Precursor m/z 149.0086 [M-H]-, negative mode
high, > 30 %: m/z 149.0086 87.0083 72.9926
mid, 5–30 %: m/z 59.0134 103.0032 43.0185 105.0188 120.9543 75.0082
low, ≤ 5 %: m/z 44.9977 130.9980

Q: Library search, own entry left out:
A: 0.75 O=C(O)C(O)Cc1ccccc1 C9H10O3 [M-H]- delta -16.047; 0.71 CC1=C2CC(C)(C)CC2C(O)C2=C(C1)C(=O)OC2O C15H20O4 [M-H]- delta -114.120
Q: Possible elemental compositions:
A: C4H6O6 (-3.7 ppm)
Q: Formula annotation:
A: C4H6O6
Q: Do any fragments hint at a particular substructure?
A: 59.0134 = acetate or sugar cross-ring ion
Q: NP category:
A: Fatty acids; Fatty Acids and Conjugates; Hydroxy fatty acids
Q: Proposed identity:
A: Tartaric acid
Q: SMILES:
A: O=C(O)C(O)C(O)C(=O)O
Q: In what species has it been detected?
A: Punica granatum, Vitis vinifera, Tamarindus indica and 3 more
Q: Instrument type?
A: Orbitrap ID-X
Q: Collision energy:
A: NCE 20%
